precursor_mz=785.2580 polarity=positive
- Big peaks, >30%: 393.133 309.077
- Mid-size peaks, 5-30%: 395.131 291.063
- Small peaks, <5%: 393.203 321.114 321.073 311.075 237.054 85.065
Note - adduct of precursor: [2M+H]+. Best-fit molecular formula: C18H21ClN4O4. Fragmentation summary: 393.133 C18H22ClN4O4+. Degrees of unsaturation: 10. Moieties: carboxylic acid; amide; benzene ring; aryl chloride. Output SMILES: Cc1nc(C(=O)N(CCC(=O)O)C2CCOCC2)nn1-c1ccc(Cl)cc1. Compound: 3-{1-[1-(4-chlorophenyl)-5-methyl-1H-1,2,4-triazol-3-yl]-N-(oxan-4-yl)formamido}propanoic acid. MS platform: Bruker timsTOF Pro 2. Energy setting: 40 eV. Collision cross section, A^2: 279.0.
